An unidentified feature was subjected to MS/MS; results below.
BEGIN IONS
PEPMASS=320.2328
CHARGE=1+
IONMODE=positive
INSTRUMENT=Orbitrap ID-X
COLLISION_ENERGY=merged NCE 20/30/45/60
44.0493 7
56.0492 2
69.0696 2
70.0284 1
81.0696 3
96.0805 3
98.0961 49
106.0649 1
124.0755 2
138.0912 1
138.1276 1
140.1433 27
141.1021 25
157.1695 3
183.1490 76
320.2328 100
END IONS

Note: [M+H]+ assumed; M = 320.2328 - 1.0073 = 319.2255 Da.
With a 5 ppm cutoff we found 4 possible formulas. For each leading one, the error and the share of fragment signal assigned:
C13H30ClN7 +1.3 ppm, 47%
C18H29N3O2 -1.4 ppm, 100%
C11H26FN9O +3.4 ppm, 99%
Given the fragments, C18H29N3O2 is the most plausible formula (-1.4 ppm; RDBE 6).
Identify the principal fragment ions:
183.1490 C10H19N2O+, loss of C8H11NO
141.1021 C7H13N2O+, loss of C11H17NO
140.1433 C9H18N+, loss of C9H12N2O2
98.0961 C6H12N+, loss of C12H18N2O2
44.0493 C2H6N+, loss of C16H24N2O2
Bond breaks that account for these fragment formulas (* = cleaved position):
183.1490 *C(=O)NCC1CCN(C(C)C)CC1
141.1021 *C(=O)NCC1CCN(*)CC1
140.1433 *CC1CCN(C(C)C)CC1
Note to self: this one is CC(C)N1CCC(CNC(=O)NCCOc2ccccc2)CC1, C18H29N3O2.
